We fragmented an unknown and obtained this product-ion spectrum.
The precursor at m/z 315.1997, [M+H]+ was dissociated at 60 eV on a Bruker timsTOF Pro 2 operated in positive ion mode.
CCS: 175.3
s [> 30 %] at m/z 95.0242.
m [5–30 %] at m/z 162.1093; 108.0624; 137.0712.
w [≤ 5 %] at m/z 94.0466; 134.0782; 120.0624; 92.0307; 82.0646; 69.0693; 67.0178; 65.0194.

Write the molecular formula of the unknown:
C15H24F2N4O
Proposed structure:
CC(C)n1ccc(C(=O)NCC2CCN(CC(F)F)CC2)n1
